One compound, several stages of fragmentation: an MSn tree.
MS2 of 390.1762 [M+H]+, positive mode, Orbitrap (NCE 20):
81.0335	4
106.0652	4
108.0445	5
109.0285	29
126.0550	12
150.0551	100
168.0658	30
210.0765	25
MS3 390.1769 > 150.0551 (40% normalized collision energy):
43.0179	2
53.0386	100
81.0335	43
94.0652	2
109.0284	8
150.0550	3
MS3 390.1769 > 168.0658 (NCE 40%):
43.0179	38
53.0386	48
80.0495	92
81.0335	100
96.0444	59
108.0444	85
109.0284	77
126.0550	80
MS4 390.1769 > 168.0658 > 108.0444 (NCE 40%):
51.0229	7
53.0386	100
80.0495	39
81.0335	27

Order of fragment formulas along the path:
C17H28NO9+ -(C9H20O7)-> C8H8NO2+
C17H28NO9+ -(C9H18O6)-> C8H10NO3+ -(C2H4O2)-> C6H6NO+
{"formula": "C17H27NO9", "class": "Organooxygen compounds / Carbohydrates and carbohydrate conjugates", "smiles": "CC(=O)NC1C(OC(C)C)OC(COC(C)=O)C(OC(C)=O)C1OC(C)=O"}
